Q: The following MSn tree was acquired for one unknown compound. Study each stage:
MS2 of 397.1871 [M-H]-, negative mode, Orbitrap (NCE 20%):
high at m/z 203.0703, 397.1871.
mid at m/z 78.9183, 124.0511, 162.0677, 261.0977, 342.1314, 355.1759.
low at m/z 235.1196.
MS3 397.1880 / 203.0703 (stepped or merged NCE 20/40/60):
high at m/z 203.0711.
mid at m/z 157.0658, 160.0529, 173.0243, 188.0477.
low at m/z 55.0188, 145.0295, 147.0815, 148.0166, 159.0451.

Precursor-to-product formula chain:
C21H25N4O4-, minus C9H14N4O gives C12H11O3-
Which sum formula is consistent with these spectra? C21H26N4O4
Structure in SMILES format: CC(=O)Nc1cnn(C2CCN(C(=O)COc3cccc4c3OC(C)(C)C4)C2)c1
